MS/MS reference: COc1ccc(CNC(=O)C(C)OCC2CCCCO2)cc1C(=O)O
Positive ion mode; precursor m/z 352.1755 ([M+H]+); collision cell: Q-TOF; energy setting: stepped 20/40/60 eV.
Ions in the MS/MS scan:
165.0550 (100) <C9H9O3+>
133.0286 (42) <C8H5O2+>
105.0336 (10) <C7H5O+>
77.0385 (8) <C6H5+>
149.0599 (6) <C9H9O2+>
334.1651 (4) <C18H24NO5+>
Collision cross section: 183.8
